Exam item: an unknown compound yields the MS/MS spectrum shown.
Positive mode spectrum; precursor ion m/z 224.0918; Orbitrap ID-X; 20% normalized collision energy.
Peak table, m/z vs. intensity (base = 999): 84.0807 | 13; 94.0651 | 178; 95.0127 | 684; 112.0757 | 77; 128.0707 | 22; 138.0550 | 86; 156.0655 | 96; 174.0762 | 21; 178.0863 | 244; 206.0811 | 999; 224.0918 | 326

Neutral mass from [M+H]+: 224.0918 - 1.0073 = 223.0845 Da.
There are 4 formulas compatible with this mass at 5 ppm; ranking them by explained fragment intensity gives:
C11H13NO4 +0.3 ppm, 100%
C9H15F2NOS +1.3 ppm, 57%
C8H14FNO5 -4.8 ppm, 6%
C6H14ClN5O2 +4.1 ppm, 5%
m/z 95.0127 fits C11H13NO4 (as C5H3O2+) and rules out C9H15F2NOS.
Chosen: C11H13NO4. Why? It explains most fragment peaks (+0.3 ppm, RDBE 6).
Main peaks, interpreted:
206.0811 C11H12NO3+, loss of water (H2O)
178.0863 C10H12NO2+, loss of formic acid (or H2O + CO) (CH2O2)
156.0655 C7H10NO3+, loss of C4H4O
95.0127 C5H3O2+, loss of C6H11NO2
94.0651 C6H8N+, loss of C5H6O4
This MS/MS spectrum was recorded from o1cccc1C(=O)N1CCCC(C(=O)O)C1, which has the formula C11H13NO4.
